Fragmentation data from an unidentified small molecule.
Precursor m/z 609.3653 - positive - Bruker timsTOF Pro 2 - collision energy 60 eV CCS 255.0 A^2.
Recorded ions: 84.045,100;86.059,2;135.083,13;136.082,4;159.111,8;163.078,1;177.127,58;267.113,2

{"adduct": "[2M+H]+", "neutral_mass": "304.1787", "formula": "C17H24N2O3", "groups": "amide, lactam, benzene ring", "smiles": "Cc1ccc(C(C)C)c(OC(C)C(=O)NC2CNC(=O)C2)c1"}
